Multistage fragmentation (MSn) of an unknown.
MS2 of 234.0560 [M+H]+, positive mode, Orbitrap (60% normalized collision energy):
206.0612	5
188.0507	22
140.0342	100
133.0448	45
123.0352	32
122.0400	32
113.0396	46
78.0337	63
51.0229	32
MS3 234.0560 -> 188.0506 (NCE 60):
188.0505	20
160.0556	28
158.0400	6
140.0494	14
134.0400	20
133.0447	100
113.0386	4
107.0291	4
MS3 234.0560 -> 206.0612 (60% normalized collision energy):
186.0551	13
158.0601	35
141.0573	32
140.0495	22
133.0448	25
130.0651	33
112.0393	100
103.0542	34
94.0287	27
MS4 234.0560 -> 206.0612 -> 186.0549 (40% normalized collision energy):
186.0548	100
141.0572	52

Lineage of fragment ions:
C12H9FNO3+ -(CH2O2)-> C11H7FNO+
C12H9FNO3+ -(CO)-> C11H9FNO2+ -(FH)-> C11H8NO2+
formula	C12H8FNO3
smiles	O=C(O)c1ccc(=O)n(-c2cccc(F)c2)c1
